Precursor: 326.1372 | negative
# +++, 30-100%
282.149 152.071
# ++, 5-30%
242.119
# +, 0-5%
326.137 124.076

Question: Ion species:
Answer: [M-H]-
Question: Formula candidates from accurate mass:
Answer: C12H26NO7P (-0.6 ppm), C13H22N5O3P (-4.7 ppm), C13H16F3N7 (+7.8 ppm), C19H21NO4 (-7.9 ppm); 40 CHNOPSFCl formulas within 10 ppm
Question: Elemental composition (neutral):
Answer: C19H21NO4
Question: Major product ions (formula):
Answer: 282.149 C18H20NO2-; 242.119 C15H16NO2-; 152.071 C8H10NO2-
Question: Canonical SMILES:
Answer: CCCN(C(=O)c1cc(C(=O)O)co1)C1CCc2ccccc2C1
Question: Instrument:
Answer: Bruker timsTOF Pro 2
Question: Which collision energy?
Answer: 20 eV
Question: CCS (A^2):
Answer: 208.7
